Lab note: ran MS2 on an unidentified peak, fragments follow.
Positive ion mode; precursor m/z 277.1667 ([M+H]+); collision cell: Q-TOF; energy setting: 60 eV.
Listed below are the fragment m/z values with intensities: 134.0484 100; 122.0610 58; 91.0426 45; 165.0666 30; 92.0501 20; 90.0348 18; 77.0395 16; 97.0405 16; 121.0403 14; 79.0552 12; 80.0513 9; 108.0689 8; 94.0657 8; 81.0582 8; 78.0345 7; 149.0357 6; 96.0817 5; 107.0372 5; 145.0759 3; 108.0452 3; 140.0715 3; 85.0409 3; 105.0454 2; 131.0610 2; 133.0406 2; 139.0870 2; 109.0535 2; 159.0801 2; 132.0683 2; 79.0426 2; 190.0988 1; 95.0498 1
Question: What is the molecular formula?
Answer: C14H20N4O2
Question: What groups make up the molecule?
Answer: methoxy; primary amine; urea; pyridine; pyrrolidine
Question: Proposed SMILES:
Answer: COCc1ccnc(NC(=O)N2CC3CCC3(N)C2)c1
